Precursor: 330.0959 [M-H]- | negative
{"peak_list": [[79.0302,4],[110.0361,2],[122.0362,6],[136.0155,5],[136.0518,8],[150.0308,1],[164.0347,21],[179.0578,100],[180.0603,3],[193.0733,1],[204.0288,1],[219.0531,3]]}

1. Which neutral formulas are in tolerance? C12H21Cl2F2N3O (+0.6 ppm), C13H13N7O4 (+0.8 ppm), C14H14FN7S (+4.9 ppm), C8H19F2N7OS2 (-8.7 ppm), C18H21NOS2 (-9.9 ppm); 62 CHNOPSFCl formulas within 10 ppm
2. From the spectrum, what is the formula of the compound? C13H13N7O4
3. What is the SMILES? Cn1c(=O)c2c(ncn2CC(=O)Nc2ccc(O)nn2)n(C)c1=O
4. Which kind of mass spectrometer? Bruker timsTOF Pro 2
5. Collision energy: 40 eV
6. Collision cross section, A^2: 178.3
